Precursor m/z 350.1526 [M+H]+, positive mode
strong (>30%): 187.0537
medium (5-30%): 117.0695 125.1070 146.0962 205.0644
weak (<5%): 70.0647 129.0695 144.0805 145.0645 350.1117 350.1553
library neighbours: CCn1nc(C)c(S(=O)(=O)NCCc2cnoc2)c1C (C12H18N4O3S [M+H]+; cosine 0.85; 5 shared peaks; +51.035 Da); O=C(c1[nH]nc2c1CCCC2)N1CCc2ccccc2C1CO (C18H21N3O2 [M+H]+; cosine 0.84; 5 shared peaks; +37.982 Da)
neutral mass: 349.1460
formula: C17H23N3O3S
smiles: CCn1nc(C)c(S(=O)(=O)NCC2Cc3ccccc3CO2)c1C
instrument: Orbitrap ID-X
collision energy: NCE 30%
